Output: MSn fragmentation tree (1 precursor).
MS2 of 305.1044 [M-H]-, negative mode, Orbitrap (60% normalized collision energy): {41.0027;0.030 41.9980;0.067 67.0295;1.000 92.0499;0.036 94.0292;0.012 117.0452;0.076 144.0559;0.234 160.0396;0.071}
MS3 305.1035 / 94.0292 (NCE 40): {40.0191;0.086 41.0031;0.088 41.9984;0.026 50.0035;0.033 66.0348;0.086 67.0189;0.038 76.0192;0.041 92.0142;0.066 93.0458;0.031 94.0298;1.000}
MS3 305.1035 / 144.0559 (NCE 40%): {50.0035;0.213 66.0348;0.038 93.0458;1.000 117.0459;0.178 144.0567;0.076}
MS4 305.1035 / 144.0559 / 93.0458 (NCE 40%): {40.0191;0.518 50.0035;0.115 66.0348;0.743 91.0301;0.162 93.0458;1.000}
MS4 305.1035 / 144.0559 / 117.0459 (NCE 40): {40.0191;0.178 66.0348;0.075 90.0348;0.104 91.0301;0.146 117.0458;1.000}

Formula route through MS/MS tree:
C17H13N4O2-, minus C9H7NO2 gives C8H6N3-, minus C3HN gives C5H5N2-
C17H13N4O2-, minus C9H7NO2 gives C8H6N3-, minus CHN gives C7H5N2-
{"formula": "C17H14N4O2", "smiles": "CC(=O)c1cccc(NC(=O)c2ccc(-n3cccn3)nc2)c1"}
